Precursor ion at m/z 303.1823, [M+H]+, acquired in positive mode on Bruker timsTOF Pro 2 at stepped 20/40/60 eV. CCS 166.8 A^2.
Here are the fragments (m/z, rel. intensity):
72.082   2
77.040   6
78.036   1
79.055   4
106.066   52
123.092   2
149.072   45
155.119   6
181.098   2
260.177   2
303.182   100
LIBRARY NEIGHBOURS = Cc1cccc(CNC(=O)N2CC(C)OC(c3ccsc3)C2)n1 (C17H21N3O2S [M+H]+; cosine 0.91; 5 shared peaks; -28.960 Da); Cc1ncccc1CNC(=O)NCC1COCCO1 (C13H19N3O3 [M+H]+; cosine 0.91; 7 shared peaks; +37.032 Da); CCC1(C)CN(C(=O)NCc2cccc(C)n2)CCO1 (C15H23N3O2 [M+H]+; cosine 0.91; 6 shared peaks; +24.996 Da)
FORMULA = C16H22N4O2
SMILES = O=C1CC(CNC(=O)NCc2cnccc2C)CN1C1CC1
